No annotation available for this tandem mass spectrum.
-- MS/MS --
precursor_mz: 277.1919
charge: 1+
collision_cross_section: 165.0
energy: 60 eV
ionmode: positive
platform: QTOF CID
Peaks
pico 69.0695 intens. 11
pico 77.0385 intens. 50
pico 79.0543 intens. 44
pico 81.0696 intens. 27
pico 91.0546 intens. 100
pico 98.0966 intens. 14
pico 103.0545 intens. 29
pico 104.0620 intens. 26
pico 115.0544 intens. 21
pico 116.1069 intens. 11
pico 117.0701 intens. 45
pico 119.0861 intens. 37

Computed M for [M+H]+: 277.1919 - 1.0073 = 276.1846
A 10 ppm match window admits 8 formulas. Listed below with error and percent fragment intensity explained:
C9H24N8S +0.6 ppm, 26%
C13H25FN2O3 -1.1 ppm, 15%
C16H24N2O2 +3.1 ppm, 100%
C11H25ClN6 +6.2 ppm, 15%
C9H21FN8O +8.6 ppm, 32%
Assigned: C16H24N2O2; ppm error +3.1; rings + double bonds 6.
Can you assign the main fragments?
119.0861 C9H11+, loss of C7H14N2O2
117.0701 C9H9+, loss of C7H16N2O2
103.0545 C8H7+, loss of C8H18N2O2
91.0546 C7H7+, loss of C9H18N2O2; benzyl/tropylium
81.0696 C6H9+, loss of C10H16N2O2
79.0543 C6H7+, loss of C10H18N2O2
77.0385 C6H5+, loss of C10H20N2O2; phenyl
The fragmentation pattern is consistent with OCCC1CCN(C(=O)NCCc2cccc(C)c2)C1, formula C16H24N2O2.
Closely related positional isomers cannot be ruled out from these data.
